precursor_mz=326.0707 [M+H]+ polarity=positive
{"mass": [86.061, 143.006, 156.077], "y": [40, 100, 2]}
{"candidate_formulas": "C14H13ClFN3O3 (+1.5 ppm), C23H7N3 (-1.8 ppm), C7H15F3N3O6P (-5.0 ppm), C15H16FNO2S2 (+8.5 ppm), C10H9ClFN9O (+9.7 ppm); 79 CHNOPSFCl formulas within 10 ppm", "formula": "C14H13ClFN3O3", "fragments": "143.006 C7H5ClF+, 86.061 C4H8NO+", "smiles": "O=C(Cc1c(F)cccc1Cl)N1CCOCC1c1ncon1", "name": "2-(2-chloro-6-fluorophenyl)-1-[3-(1,2,4-oxadiazol-3-yl)morpholin-4-yl]ethan-1-one", "instrument": "Bruker timsTOF Pro 2", "collision_energy": "40 eV", "ccs": "163.6"}
